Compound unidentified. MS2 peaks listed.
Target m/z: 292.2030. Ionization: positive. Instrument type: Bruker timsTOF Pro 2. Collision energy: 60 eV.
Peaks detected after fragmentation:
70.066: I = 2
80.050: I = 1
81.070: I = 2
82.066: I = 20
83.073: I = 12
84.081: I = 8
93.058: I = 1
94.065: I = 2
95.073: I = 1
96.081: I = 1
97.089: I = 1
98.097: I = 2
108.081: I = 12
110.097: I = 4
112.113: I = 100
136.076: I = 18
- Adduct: [M+H]+
- Formula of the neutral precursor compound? C16H25N3O2
- Deduced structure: Cc1nc(CC2CC2)oc1C(=O)NCC1CCN(C)CC1
- Proper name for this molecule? 2-(cyclopropylmethyl)-4-methyl-N-[(1-methylpiperidin-4-yl)methyl]-1,3-oxazole-5-carboxamide
